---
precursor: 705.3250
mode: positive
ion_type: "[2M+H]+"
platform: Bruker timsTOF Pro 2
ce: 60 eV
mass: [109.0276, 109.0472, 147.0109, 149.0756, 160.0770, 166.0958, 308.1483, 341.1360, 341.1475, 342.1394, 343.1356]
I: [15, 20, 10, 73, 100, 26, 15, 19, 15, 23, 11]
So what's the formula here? C21H21FN2O2
Identify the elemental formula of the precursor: C42H43F2N4O4+
MS2 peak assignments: 149.0756 C10H10F+
SMILES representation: COc1ccc2[nH]cc(CC(=O)NCC3(c4ccccc4F)CC3)c2c1
